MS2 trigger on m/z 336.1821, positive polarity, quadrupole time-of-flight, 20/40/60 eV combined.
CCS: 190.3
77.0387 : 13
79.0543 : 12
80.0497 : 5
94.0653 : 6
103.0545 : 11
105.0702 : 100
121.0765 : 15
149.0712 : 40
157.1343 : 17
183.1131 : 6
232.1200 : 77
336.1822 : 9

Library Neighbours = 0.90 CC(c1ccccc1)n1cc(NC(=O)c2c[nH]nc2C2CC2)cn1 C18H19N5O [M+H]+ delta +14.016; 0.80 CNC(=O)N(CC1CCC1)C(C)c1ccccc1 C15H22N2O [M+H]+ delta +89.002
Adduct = [M+H]+
Neutral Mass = 335.1746
Candidate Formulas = C19H21N5O (+0.6 ppm), C13H26ClF4N3 (-0.9 ppm), C16H30FNOS2 (-1.4 ppm), C16H27F2NO2S (+5.3 ppm); 29 CHNOPSFCl formulas within 10 ppm
Formula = C19H21N5O
Precursor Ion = C19H22N5O+
Fragments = 232.1200 C11H14N5O+; 149.0712 C8H9N2O+; 105.0702 C8H9+
Diagnostic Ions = 77.0387 = phenyl
Smiles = c1ccc(C(C)n2cc(NC(=O)c3cn(C)nc3C3CC3)cn2)cc1
Name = 3-cyclopropyl-1-methyl-N-[1-(1-phenylethyl)-1H-pyrazol-4-yl]-1H-pyrazole-4-carboxamide
